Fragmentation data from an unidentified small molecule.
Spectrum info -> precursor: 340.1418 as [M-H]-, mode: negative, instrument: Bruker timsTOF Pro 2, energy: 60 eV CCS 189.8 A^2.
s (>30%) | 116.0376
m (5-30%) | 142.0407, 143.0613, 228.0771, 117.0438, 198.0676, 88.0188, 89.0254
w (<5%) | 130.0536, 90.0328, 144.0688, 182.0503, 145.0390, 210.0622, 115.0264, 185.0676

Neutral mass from [M-H]-: 340.1418 + 1.0073 = 341.1491 Da.
formula_candidates=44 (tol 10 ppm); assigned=C17H19N5O3; error=+0.8 ppm; rdbe=11
Explaining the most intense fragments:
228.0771 C12H10N3O2-, loss of C5H8N2O
198.0676 C11H8N3O-, loss of C6H10N2O2
143.0613 C9H7N2-, loss of C8H11N3O3
142.0407 C8H4N3-, loss of C9H14N2O3
130.0536 C8H6N2-, loss of C9H12N3O3
116.0376 C7H4N2-, loss of C10H14N3O3
Structure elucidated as CCn1cc(OC2COCC2NC(=O)c2cccc3[nH]ncc23)cn1; its formula is C17H19N5O3.
